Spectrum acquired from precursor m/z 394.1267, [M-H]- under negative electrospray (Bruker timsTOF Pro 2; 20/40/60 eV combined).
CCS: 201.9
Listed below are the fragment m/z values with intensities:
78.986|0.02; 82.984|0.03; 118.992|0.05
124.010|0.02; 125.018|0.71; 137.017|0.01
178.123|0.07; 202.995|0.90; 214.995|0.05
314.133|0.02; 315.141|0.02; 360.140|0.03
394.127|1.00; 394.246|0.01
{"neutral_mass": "395.1337", "formula": "C18H25N3O3S2", "fragments": "214.995 C7H7N2O2S2-, 202.995 C6H7N2O2S2-, 178.123 C11H16NO-, 125.018 C5H5N2S-", "rdbe": "8", "smiles": "CS(=O)(=O)Nc1nc2c(s1)CN(C(=O)C13CC4CC(CC(C4)C1)C3)CC2"}
